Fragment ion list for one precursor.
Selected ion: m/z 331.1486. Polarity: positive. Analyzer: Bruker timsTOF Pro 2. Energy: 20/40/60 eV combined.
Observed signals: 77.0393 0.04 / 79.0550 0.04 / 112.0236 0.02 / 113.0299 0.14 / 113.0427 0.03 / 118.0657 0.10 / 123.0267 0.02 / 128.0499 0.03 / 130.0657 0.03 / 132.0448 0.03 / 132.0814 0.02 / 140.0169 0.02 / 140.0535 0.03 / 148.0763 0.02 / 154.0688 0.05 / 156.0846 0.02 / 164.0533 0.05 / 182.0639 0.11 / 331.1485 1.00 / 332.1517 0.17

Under [M+H]+, neutral M equals 331.1486 - 1.0073 = 330.1413 Da.
Mass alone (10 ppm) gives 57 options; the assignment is C18H22N2O2S, error +3.4 ppm, RDBE 9.
Candidate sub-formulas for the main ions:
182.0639 C9H12NOS+, loss of C9H11NO
164.0533 C9H10NS+, loss of C9H13NO2
154.0688 C8H12NS+, loss of C10H11NO2
118.0657 C8H8N+, loss of C10H15NO2S
113.0299 C5H7NS+, loss of C13H16NO2
79.0550 C6H7+, loss of C12H16N2O2S
77.0393 C6H5+, loss of C12H18N2O2S; phenyl
It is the C18H22N2O2S compound drawn as Cc1nc(CC(C)C)c(C(=O)N2CC(CO)c3ccccc32)s1.
